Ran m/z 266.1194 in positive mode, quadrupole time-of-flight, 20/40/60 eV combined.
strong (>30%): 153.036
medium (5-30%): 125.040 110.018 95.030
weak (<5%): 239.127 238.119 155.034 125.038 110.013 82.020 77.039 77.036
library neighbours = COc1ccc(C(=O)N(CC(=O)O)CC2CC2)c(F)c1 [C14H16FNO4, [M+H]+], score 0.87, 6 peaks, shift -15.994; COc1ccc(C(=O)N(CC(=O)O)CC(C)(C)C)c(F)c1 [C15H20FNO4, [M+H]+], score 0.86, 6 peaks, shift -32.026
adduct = [M+H-CH3OH]+
neutral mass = 297.1376
formula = C15H20FNO4
fragments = 153.036 C8H6FO2+, 125.040 C7H6FO+, 95.030 C6H4F+
smiles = COC(=O)C(CC(C)C)NC(=O)c1ccc(OC)c(F)c1
name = methyl 2-[(3-fluoro-4-methoxyphenyl)formamido]-4-methylpentanoate
